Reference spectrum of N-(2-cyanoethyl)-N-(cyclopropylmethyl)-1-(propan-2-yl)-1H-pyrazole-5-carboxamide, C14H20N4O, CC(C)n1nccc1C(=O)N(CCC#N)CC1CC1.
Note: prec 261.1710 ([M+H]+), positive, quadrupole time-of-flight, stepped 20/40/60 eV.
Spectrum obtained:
95.025	100	C4H3N2O+
96.081	14	C6H10N+
108.082	27	C7H10N+
125.108	11	C7H13N2+
165.078	32	C7H9N4O+
177.078	3	C8H9N4O+
219.125	55	C11H15N4O+
261.172	6	C14H21N4O+
CCS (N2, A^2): 160.1
